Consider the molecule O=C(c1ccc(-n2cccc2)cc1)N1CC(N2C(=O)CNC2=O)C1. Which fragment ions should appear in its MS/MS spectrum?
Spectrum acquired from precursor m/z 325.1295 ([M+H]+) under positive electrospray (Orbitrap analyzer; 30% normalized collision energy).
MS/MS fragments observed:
mass;abundance;Annotation
325.130;4;C17H17N4O3+
170.060;100;C11H8NO+
157.061;23;
142.065;3;C10H8N+
127.050;5;C5H7N2O2+
